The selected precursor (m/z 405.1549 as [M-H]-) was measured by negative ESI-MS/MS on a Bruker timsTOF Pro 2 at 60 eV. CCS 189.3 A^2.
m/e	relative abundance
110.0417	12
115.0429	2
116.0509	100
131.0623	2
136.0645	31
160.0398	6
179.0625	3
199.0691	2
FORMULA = C20H21F3N4O2
SMILES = Cc1nn(CC(F)(F)F)c(C)c1C1COCCN1C(=O)c1cccc2cc[nH]c12
